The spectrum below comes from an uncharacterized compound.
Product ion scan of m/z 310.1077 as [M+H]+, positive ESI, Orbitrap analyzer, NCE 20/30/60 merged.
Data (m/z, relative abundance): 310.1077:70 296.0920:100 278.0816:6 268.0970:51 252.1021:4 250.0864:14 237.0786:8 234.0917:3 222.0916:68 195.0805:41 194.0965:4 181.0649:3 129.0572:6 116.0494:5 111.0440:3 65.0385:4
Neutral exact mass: 309.1001. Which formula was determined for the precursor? C18H16NO4+. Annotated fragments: 296.0920 C17H14NO4+; 268.0970 C16H14NO3+; 222.0916 C15H12NO+. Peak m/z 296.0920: C17H14NO4+. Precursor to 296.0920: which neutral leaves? CH2. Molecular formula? C18H15NO4. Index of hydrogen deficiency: 12. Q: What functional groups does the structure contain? ester; methoxy; benzene ring; pyridine. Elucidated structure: Cc1nc(C(=O)OC)c(O)c2ccc(Oc3ccccc3)cc12.
